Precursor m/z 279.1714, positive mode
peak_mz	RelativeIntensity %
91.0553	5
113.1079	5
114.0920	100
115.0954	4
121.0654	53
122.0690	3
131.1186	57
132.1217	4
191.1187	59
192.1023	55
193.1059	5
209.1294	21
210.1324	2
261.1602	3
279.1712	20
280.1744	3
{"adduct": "[M+H]+", "formula": "C15H22N2O3", "diagnostic_ions": "91.0553 = benzyl/tropylium", "smiles": "c1cccc(OC)c1CC(=O)NCCNC(=O)C(C)C", "instrument": "Bruker timsTOF Pro 2", "collision_energy": "20 eV", "ccs": "168.3"}
